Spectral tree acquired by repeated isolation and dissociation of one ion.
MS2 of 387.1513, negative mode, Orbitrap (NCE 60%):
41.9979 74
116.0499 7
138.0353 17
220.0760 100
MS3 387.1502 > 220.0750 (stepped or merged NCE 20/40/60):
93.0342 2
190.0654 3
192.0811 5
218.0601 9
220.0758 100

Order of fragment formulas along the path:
C24H20FN2O2- -(C9H10FNO)-> C15H10NO-
1. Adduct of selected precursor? [M-H]-
2. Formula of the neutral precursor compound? C24H21FN2O2
3. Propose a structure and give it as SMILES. COc1ccc(C(CNC(=O)c2ccc(F)cc2)c2c[nH]c3ccccc23)cc1
